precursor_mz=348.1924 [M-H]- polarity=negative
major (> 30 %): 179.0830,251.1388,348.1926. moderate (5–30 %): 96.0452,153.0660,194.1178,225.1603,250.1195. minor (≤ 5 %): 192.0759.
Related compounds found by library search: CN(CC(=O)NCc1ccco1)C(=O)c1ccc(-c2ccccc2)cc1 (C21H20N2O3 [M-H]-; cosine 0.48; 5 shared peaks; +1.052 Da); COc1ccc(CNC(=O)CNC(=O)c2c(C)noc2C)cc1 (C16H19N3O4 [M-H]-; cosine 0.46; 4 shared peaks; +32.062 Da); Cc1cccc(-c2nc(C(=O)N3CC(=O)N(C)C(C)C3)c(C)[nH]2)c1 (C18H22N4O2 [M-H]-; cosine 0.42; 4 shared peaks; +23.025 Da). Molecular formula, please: C18H27N3O4. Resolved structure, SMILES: Cc1ccc(N2CCN(C(=O)C(C)NC(=O)CC(C)(C)C)CC2=O)o1. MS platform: Bruker timsTOF Pro 2. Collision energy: 20 eV. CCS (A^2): 190.5.
